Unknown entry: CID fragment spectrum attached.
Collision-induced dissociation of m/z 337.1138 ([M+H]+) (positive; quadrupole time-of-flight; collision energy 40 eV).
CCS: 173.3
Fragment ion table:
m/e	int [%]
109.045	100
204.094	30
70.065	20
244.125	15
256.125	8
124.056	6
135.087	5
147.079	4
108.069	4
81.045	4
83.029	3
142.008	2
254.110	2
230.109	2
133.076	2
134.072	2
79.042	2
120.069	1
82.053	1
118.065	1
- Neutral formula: C15H17FN4O2S
- Proper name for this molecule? 1-(3-fluorophenyl)-N-[6-(pyrrolidin-2-yl)pyridazin-3-yl]methanesulfonamide
- Candidate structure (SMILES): O=S(=O)(Cc1cccc(F)c1)Nc1ccc(C2CCCN2)nn1
